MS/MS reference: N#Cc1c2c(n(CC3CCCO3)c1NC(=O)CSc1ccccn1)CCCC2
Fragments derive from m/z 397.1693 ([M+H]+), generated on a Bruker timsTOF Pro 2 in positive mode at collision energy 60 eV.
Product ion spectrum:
| m/z | intensity | Ion |
| :--- | :--- | :--- |
| 78.0340 | 18 | C5H4N+ |
| 124.0222 | 100 | C6H6NS+ |
| 126.0180 | 5 |  |
| 152.0173 | 14 | C7H6NOS+ |
| 267.0494 | 5 |  |
| 268.0545 | 8 | C14H10N3OS+ |
| 280.0547 | 5 | C15H10N3OS+ |
| 294.0709 | 7 | C16H12N3OS+ |
CCS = 195.3
